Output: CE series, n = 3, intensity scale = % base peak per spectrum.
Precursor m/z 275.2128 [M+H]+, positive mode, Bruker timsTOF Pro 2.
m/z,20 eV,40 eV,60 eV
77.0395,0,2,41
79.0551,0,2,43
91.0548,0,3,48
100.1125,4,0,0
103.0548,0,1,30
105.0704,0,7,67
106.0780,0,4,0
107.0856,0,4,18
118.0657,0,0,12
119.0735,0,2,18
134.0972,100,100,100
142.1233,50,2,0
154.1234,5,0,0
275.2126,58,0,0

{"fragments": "142.1233 C8H16NO+, 134.0972 C9H12N+, 119.0735 C8H9N+, 118.0657 C8H8N+, 107.0856 C8H11+, 105.0704 C8H9+, 103.0548 C8H7+, 91.0548 C7H7+", "formula": "C17H26N2O", "smiles": "Cc1cc(C)cc(NCCC(=O)NC2CCCCC2)c1", "name": "N-cyclohexyl-3-[(3,5-dimethylphenyl)amino]propanamide"}
